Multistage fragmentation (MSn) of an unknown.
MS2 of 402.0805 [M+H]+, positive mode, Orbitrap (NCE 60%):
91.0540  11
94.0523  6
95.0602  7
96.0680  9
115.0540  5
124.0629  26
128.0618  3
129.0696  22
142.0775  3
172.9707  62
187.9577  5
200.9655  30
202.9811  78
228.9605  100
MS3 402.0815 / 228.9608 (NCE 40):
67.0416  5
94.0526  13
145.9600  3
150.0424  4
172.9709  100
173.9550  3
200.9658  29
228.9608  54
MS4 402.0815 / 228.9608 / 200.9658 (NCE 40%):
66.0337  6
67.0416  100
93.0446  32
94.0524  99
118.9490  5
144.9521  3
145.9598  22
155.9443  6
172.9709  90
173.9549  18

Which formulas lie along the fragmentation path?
C19H21BrN3O2+, minus C12H15N gives C7H6BrN2O2+, minus CO gives C6H6BrN2O+
Q: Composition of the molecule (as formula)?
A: C19H20BrN3O2
Q: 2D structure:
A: Cn1cc(Br)cc(NC(=O)N2CC3(CCC3)C2c2ccccc2)c1=O
